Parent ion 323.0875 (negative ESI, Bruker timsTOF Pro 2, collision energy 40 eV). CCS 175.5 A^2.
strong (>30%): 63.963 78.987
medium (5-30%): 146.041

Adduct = [M-H]-
Candidate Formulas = C8H17FN8OS2 (-0.9 ppm), C15H17FN2O3S (+1.2 ppm), C9H20Cl2F2N4O2 (+5.1 ppm), C13H16F4N2OS (+8.7 ppm), C20H17ClO2 (+9.5 ppm); 73 CHNOPSFCl formulas within 10 ppm
Formula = C15H17FN2O3S
Precursor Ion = C15H16FN2O3S-
Fragments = 146.041 C9H5FN-; 78.987 CH3O2S-; 63.963 O2S-
Rdbe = 8
Groups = amide; sulfone; benzene ring; pyridine; aryl fluoride
Smiles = CC(C)(CNC(=O)c1cnc2ccc(F)cc2c1)S(C)(=O)=O
